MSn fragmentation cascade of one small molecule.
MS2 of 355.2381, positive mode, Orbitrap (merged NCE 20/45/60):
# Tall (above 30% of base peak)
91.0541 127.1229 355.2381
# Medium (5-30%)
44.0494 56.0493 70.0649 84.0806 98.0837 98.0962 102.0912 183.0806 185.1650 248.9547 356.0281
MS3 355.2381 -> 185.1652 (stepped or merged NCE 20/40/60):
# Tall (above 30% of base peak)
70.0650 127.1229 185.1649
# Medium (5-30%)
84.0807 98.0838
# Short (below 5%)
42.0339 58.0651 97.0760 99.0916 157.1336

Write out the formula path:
C22H31N2O2+ -(C12H10O)-> C10H21N2O+
adduct	[M+H]+
formula	C22H30N2O2
smiles	OCCCN1CCN(CCCOc2ccccc2-c2ccccc2)CC1
